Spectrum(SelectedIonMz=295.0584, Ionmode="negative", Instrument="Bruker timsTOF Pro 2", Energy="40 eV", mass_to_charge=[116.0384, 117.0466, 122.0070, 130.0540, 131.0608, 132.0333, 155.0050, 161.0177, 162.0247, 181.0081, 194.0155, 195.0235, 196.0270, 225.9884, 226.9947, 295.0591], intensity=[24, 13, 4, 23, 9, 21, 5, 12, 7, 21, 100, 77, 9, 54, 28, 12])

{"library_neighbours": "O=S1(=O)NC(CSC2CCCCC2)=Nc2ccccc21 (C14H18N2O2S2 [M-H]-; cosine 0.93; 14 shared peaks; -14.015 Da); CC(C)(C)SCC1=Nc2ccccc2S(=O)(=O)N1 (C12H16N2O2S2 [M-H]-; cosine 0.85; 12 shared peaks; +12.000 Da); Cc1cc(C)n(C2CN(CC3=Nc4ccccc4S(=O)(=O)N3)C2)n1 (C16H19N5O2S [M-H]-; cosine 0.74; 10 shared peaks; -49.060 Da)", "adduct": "[M-H]-", "formula": "C13H16N2O2S2", "smiles": "O=S1(=O)NC(CSC2CCCC2)=Nc2ccccc21"}
